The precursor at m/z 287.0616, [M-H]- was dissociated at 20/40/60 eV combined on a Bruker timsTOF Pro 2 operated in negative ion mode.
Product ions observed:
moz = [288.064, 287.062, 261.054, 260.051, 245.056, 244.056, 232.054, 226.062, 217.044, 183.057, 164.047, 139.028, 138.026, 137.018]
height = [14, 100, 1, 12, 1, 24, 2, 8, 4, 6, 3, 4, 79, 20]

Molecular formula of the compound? C13H12N4O2S
Give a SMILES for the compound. NC(=O)c1ccc(C(=O)Nc2nc3c(s2)CCC3)nc1
